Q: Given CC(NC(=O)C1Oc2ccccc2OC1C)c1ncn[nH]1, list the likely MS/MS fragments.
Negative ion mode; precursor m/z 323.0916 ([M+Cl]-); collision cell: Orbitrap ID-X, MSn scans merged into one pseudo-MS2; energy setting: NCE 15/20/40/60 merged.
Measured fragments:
m/z: 41.0144 Int.: 98
m/z: 41.9983 Int.: 95 CNO-
m/z: 68.0253 Int.: 145 C2H2N3-
m/z: 94.0410 Int.: 353 C4H4N3-
m/z: 108.0216 Int.: 760
m/z: 109.0295 Int.: 202 C6H5O2-
m/z: 109.0519 Int.: 44 C4H5N4-
m/z: 111.0676 Int.: 727 C4H7N4-
m/z: 118.0298 Int.: 44 C7H4NO-
m/z: 147.0450 Int.: 25 C9H7O2-
m/z: 149.0607 Int.: 210 C9H9O2-
m/z: 164.0717 Int.: 27 C9H10NO2-
m/z: 175.0399 Int.: 91 C10H7O3-
m/z: 179.0934 Int.: 36 C8H11N4O-
m/z: 192.0663 Int.: 114 C10H10NO3-
m/z: 287.1146 Int.: 1000 C14H15N4O3-
